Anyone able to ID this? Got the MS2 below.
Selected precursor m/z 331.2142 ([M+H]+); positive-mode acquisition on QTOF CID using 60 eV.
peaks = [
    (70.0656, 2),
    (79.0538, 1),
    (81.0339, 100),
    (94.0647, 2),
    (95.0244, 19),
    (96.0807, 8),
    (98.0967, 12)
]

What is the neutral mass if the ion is [M+H]+? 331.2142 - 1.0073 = 330.2069 Da.
Of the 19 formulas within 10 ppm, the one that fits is C18H26N4O2 (+4.1 ppm, RDBE 8).
Taking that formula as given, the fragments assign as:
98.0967 C6H12N+, loss of C12H15N3O2
96.0807 C6H10N+, loss of C12H17N3O2
95.0244 C4H3N2O+, loss of C14H24N2O
81.0339 C5H5O+, loss of C13H22N4O
These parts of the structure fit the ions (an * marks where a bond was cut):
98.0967 *C1CCN(C)CC1
96.0807 *C1CCN(C)CC1
95.0244 *C(=O)c1ccnn1*
81.0339 *Cc1ccco1
The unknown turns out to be N-[(furan-2-yl)methyl]-N-(1-methylpiperidin-4-yl)-1-(propan-2-yl)-1H-pyrazole-5-carboxamide; its formula is C18H26N4O2 and its SMILES is CC(C)n1nccc1C(=O)N(Cc1ccco1)C1CCN(C)CC1.
